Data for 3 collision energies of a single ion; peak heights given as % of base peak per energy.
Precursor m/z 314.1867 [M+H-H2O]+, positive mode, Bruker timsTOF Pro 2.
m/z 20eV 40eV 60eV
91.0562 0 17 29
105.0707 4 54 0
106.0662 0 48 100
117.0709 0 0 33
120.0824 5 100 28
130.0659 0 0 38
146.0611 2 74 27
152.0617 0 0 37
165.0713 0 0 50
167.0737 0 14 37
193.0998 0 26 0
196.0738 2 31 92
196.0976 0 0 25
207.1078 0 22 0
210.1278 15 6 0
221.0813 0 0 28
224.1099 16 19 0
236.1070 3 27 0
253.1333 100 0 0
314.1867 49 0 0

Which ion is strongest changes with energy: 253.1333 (C16H17N2O+) at the low end, 106.0662 (C7H8N+) at the high end.
1. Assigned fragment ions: 253.1333 C16H17N2O+; 224.1099 C15H14NO+; 167.0737 C12H9N+; 146.0611 C9H8NO+; 130.0659 C9H8N+; 120.0824 C8H10N+; 117.0709 C9H9+; 106.0662 C7H8N+
2. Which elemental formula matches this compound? C18H25N3O3
3. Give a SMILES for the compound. O=C(CN1CCC(c2ccccc2)NC1=O)NCC1CCCC1O
